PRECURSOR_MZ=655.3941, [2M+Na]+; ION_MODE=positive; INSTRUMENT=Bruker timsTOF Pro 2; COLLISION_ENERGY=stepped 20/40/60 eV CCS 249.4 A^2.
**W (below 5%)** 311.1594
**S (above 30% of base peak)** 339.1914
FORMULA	C16H24N6O
PRECURSOR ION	C32H48N12NaO2+
NAME	4-ethoxy-6-{3-[4-(propan-2-yl)-4H-1,2,4-triazol-3-yl]piperidin-1-yl}pyrimidine
SMILES	CCOc1cc(N2CCCC(c3nncn3C(C)C)C2)ncn1
